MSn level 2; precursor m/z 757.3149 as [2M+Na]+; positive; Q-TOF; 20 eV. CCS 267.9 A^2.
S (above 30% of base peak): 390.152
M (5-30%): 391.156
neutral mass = 367.1620
formula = C17H20F3N5O
